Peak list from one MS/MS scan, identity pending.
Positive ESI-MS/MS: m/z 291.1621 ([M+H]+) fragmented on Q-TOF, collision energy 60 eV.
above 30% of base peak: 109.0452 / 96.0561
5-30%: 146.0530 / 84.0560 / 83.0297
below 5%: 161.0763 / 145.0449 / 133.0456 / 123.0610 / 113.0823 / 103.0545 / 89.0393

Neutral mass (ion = [M+H]+): 291.1621 - 1.0073 = 290.1548 Da.
Even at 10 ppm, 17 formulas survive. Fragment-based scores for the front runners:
C15H19FN4O +1.8 ppm, 100%
C12H20F2N4O2 -2.1 ppm, 97%
C8H16F2N10 +7.2 ppm, 100%
Explained-intensity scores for C15H19FN4O and C8H16F2N10 are indistinguishable; the molecular formula is C15H19FN4O (+1.8 ppm, RDBE 8).
With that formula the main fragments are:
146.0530 C10H7F+, loss of C5H13N4O
109.0452 C7H6F+, loss of C8H14N4O; fluorobenzyl
96.0561 C4H6N3+, loss of C11H14FNO
84.0560 C3H6N3+, loss of C12H14FNO
Fragment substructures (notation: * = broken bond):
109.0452 *Cc1cccc(F)c1
96.0561 *Cc1n[nH]c(C)n1
84.0560 *c1n[nH]c(C)n1
What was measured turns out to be Cc1nc(CNC(=O)CC(C)Cc2cccc(F)c2)n[nH]1, i.e. C15H19FN4O.
